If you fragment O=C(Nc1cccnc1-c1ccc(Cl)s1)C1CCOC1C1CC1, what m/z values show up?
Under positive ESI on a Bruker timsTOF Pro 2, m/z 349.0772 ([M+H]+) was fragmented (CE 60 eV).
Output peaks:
mz = [158.048, 159.014, 174.025, 184.010, 193.983, 202.020, 218.978, 236.989];
intensity = [23, 22, 45, 12, 12, 100, 46, 26];
label = ["C9H6N2O+", "C9H5NS+", "C9H6N2S+", "C10H4N2S+", "C9H5ClNS+", "C10H6N2OS+", "C10H4ClN2S+", "C10H6ClN2OS+"]
CCS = 178.6
